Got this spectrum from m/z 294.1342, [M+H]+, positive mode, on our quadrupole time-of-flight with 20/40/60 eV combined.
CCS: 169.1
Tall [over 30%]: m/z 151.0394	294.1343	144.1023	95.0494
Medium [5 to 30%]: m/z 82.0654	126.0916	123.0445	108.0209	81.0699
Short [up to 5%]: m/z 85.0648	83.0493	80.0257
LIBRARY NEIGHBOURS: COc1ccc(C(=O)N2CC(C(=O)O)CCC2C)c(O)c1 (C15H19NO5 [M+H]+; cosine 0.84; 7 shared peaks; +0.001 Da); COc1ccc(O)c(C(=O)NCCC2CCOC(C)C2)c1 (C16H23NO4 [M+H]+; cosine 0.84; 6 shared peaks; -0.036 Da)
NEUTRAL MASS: 293.1263
FORMULA: C15H19NO5
PRECURSOR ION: C15H20NO5+
FRAGMENTS: 151.0394 C8H7O3+; 144.1023 C7H14NO2+; 126.0916 C7H12NO+; 123.0445 C7H7O2+; 108.0209 C6H4O2+; 95.0494 C6H7O+; 82.0654 C5H8N+; 81.0699 C6H9+
SMILES: c1cc(O)c(C(=O)N2CCC(CC(=O)O)CC2)cc1OC
NAME: 2-[1-(2-hydroxy-5-methoxybenzoyl)piperidin-4-yl]acetic acid
